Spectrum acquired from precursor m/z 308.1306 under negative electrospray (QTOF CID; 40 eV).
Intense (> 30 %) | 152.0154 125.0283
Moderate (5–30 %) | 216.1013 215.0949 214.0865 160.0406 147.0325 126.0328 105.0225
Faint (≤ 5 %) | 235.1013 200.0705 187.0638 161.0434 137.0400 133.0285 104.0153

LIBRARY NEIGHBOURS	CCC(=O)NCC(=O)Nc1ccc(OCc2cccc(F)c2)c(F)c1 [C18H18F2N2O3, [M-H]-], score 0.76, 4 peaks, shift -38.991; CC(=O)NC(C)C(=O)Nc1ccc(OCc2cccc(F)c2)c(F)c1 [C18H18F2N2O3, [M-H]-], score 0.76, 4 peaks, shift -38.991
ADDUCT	[M-H]-
NEUTRAL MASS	309.1376
FORMULA	C16H20FNO4
PRECURSOR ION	C16H19FNO4-
SMILES	CCOc1ccc(NC(=O)C2CCCC(C(=O)O)C2)c(F)c1
NAME	3-[(4-ethoxy-2-fluorophenyl)carbamoyl]cyclohexane-1-carboxylic acid
